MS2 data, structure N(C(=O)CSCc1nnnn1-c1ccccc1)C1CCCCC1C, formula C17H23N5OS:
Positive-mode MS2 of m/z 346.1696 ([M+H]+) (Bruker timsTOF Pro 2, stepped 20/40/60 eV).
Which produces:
S (>30%) at m/z 104.0172 [C3H6NOS+], 131.0613, 132.0686, 200.1111 [C10H18NOS+].
M (5-30%) at m/z 77.0391 [C6H5+], 97.1019 [C7H13+], 104.0504 [C7H6N+], 106.0659 [C7H8N+], 119.0616, 133.0765, 134.0609, 163.0333, 186.0956 [C9H16NOS+], 205.0433, 233.0496 [C10H9N4OS+], 346.1704 [C17H24N5OS+].
W (<5%) at m/z 92.0500 [C6H6N+], 106.0133, 108.0813 [C7H10N+], 202.1071.
CCS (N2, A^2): 188.2
